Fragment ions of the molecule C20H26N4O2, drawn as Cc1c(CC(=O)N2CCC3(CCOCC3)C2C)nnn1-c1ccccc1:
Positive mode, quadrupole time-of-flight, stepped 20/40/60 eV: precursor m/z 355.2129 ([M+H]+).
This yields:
m/z 95.0867   6 C7H11+, 112.0767   7 C6H10NO+, 144.0818   44 C10H10N+, 152.1082   9 C9H14NO+, 156.1392   7 C9H18NO+, 182.1186   23 C10H16NO2+, 327.2076   6, 355.2134   100 C20H27N4O2+
Ion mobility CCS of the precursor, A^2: 193.3
